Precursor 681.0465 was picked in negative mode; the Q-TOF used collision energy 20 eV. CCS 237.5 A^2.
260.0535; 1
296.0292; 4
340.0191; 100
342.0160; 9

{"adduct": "[2M-H]-", "formula": "C15H10ClF2NO4", "smiles": "O(c1cccc(C(=O)Nc2ccc(Cl)c(C(=O)O)c2)c1)C(F)F", "name": "2-chloro-5-[3-(difluoromethoxy)benzamido]benzoic acid"}
